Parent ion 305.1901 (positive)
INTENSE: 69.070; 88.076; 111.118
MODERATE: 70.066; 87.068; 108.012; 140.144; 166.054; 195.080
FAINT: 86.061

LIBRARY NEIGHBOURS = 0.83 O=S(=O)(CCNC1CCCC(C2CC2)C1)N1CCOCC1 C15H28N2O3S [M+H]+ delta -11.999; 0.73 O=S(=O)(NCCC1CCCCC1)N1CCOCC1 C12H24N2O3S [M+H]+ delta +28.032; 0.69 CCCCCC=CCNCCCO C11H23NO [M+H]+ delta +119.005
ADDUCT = [M+H]+
FORMULA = C14H28N2O3S
RDBE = 2
SMILES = C1(C)C(C)CCCC1NCCS(=O)(=O)N1CCOCC1
NAME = 2,3-dimethyl-N-[2-(morpholine-4-sulfonyl)ethyl]cyclohexan-1-amine
INSTRUMENT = Bruker timsTOF Pro 2
COLLISION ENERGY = 40 eV
CCS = 173.5
